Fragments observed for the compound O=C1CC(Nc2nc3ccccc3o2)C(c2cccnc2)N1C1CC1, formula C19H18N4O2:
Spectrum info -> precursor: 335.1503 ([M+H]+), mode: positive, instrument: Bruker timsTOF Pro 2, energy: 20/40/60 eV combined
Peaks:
      Mass          I
    91.055         15
   117.058         20
   118.066         33
   135.056         34
   144.070         10
   145.077         16
   173.108         47
   201.104        100
